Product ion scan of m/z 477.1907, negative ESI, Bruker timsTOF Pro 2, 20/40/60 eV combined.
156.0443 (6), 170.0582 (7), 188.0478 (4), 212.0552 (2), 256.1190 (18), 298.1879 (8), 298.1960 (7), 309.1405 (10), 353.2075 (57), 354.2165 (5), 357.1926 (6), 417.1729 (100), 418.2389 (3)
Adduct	[M+CH3COO]-
Neutral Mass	418.1787
Formula	C19H26N6O3S
Precursor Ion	C21H29N6O5S-
Fragments	417.1729 C19H25N6O3S-
Neutral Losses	C2H4O2 (acetic acid from the adduct) to 417.1729
Smiles	C1(N(CC(C)C)C(=O)c2ccc3c(c2)S(=O)(=O)Nc2ncnn2-3)CCN(C)CC1
